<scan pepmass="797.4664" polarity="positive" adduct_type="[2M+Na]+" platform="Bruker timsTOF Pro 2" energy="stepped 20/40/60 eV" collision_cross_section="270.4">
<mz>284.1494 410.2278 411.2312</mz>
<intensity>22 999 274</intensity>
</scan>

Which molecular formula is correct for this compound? C19H29N7O2. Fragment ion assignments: 410.2278 C19H29N7NaO2+. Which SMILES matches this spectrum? CNC(=O)c1nc(C)c(C)c(N2CCC(NCc3c(C)cnn3COC)C2)n1.
